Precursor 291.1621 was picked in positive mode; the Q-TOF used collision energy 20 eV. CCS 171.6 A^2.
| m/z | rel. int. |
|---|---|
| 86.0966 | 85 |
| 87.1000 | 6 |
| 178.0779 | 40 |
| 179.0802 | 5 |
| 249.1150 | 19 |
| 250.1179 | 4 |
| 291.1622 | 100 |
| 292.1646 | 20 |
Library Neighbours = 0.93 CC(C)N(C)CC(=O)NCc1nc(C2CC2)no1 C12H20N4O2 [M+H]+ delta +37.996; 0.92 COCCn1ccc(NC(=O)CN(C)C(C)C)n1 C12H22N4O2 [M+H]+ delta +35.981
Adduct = [M+H]+
Formula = C15H19FN4O
Precursor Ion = C15H20FN4O+
Neutral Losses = C3H6 (propene) to 249.1150
Smiles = CC(C)N(C)CC(=O)Nc1cnn(-c2ccccc2F)c1
